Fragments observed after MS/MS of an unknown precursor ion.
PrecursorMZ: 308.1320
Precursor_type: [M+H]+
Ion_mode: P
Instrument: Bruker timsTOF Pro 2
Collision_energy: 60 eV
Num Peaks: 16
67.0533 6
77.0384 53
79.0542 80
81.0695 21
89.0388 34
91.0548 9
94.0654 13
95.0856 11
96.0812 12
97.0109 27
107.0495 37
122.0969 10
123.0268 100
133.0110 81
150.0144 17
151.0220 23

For [M+H]+ the neutral molecule weighs 308.1320 - 1.0073 = 307.1247.
A 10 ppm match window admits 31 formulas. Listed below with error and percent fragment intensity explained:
C16H21NO3S +1.7 ppm, 100%
C10H22N5O2PS +5.0 ppm, 85%
C14H18FN5S -6.4 ppm, 86%
C14H18FN5S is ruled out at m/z 151.0220, a fragment that C16H21NO3S explains as C8H7OS+.
Most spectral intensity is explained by C16H21NO3S; it sits at +1.7 ppm with RDBE 7.
Interpretation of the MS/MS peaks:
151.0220 C8H7OS+, loss of C8H15NO2
133.0110 C8H5S+, loss of C8H17NO3
123.0268 C7H7S+, loss of C9H15NO3
107.0495 C7H7O+, loss of C9H15NO2S
97.0109 C5H5S+, loss of C11H17NO3
89.0388 C7H5+, loss of C9H17NO3S
81.0695 C6H9+, loss of C10H13NO3S
79.0542 C6H7+, loss of C10H15NO3S
77.0384 C6H5+, loss of C10H17NO3S
Final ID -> O=C(O)CCC1CCN(C(=O)C2CC2c2ccsc2)CC1 | C16H21NO3S
